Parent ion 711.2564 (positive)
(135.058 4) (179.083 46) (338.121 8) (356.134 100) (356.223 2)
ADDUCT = [2M+H]+
FORMULA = C15H16F3N5O2
SMILES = CC1Cc2c(C(=O)NCc3ncc(C(F)(F)F)cn3)n[nH]c2C(C)O1
INSTRUMENT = Bruker timsTOF Pro 2
COLLISION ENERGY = stepped 20/40/60 eV
CCS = 275.8
